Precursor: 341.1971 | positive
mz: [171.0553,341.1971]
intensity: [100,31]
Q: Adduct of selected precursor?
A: [M+H]+
Q: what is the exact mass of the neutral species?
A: 340.1899
Q: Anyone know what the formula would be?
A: C19H24N4O2
Q: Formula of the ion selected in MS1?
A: C19H25N4O2+
Q: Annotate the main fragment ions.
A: 171.0553 C10H7N2O+
Q: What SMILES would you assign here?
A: c1ccnn1-c1ccccc1C(=O)N1CCOC2CCN(CC)CC21
Q: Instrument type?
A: Orbitrap ID-X
Q: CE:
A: 20% (normalized)
